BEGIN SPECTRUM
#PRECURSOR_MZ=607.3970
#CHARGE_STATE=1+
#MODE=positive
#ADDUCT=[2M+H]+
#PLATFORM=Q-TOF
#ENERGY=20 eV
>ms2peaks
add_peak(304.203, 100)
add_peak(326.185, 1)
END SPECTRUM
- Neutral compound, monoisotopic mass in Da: 303.1947
- Write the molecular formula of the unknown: C17H25N3O2
- Main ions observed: 304.203 C17H26N3O2+
